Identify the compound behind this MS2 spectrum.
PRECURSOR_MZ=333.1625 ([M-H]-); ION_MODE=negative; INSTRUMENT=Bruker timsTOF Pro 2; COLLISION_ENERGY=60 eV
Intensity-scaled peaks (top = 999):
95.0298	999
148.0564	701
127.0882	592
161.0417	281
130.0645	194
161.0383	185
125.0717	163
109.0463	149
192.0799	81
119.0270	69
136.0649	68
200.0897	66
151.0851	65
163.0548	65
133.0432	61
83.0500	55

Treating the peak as [M-H]- leaves a neutral of 333.1625 + 1.0073 = 334.1698 Da.
Within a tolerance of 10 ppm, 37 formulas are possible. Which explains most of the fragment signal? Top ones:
C11H23FN8OS -0.5 ppm, 86%
C18H23FN2O3 +1.5 ppm, 97%
C12H24FN6O2P +4.6 ppm, 86%
C11H20F2N8O2 +6.1 ppm, 87%
C14H19FN8O +9.5 ppm, 91%
Looks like C18H23FN2O3 is the answer: fragments fit, +1.5 ppm, RDBE 8.
Breaking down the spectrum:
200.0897 C13H11FN-, loss of C5H11NO3
161.0417 C10H6FO-, loss of C8H16N2O2
148.0564 C9H7FN-, loss of C9H15NO3
127.0882 C6H11N2O-, loss of C12H11FO2
125.0717 C6H9N2O-, loss of C12H13FO2
109.0463 C7H6F-, loss of C11H16N2O3
95.0298 C6H4F-, loss of C12H18N2O3
Substructure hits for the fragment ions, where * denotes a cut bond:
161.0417 *C(=O)C1(c2cccc(F)c2)CC1
95.0298 *c1cccc(F)c1
The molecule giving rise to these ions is CC(CC(=O)O)N1CCN(C(=O)C2(c3cccc(F)c3)CC2)CC1 (C18H23FN2O3).
